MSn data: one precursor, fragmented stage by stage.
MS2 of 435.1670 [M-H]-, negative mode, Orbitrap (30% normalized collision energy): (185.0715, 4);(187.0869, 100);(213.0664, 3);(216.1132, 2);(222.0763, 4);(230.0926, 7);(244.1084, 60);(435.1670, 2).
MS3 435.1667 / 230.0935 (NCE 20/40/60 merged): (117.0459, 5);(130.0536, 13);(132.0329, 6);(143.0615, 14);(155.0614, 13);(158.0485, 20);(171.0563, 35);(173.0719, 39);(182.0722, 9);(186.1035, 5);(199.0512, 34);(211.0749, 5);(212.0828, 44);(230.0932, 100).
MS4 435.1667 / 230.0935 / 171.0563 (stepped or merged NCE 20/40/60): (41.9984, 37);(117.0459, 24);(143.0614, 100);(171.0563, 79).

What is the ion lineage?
C23H23N4O5-, minus C11H11NO3 gives C12H12N3O2-, minus C2H5NO gives C10H7N2O-
Which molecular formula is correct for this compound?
C23H24N4O5
Structure, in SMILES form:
CCOC(=O)c1cccc(NC(=O)Cn2c(=O)c(CCC(=O)NC)nc3ccccc32)c1
Proper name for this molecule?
ETHYL 3-(2-{3-[2-(METHYLCARBAMOYL)ETHYL]-2-OXO-1,2-DIHYDROQUINOXALIN-1-YL}ACETAMIDO)BENZOATE
